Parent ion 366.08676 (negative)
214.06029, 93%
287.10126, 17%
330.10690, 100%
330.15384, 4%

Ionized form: [M+Cl]-
Neutral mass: 331.1168
Which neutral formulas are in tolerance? C12H13F4N7 (+1.5 ppm), C16H17N3O5 (+1.6 ppm), C19H22ClNS (+3.7 ppm); 27 CHNOPSFCl formulas within 5 ppm
Formula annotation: C16H17N3O5
Double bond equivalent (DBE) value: 10
Groups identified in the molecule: amide; alcohol; benzene ring; pyrimidine
Suggested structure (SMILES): C1C(O)C(CO)OC1n1ccc(NC(=O)c2ccccc2)nc1=O
Compound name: N4-Benzoyl-2'-deoxycytidine
Instrument: Orbitrap ID-X
CE: NCE 20%
